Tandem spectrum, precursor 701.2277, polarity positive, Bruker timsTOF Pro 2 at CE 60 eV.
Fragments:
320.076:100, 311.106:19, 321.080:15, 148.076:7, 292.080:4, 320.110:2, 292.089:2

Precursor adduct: [2M+H]+
Calculate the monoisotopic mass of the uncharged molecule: 350.1103
What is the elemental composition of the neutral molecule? C15H13F3N6O
